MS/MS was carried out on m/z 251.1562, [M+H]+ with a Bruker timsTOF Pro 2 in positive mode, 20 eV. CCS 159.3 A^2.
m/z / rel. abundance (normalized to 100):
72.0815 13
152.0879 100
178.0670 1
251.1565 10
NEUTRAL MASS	250.1481
FORMULA	C14H19FN2O
FRAGMENTS	152.0879 C9H11FN+, 72.0815 C4H10N+
DIAGNOSTIC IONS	72.0815 = valine immonium
GROUPS	amide; primary amine; benzene ring; aryl fluoride
SMILES	CC(C)C(N)C(=O)N1CCc2c(F)cccc2C1
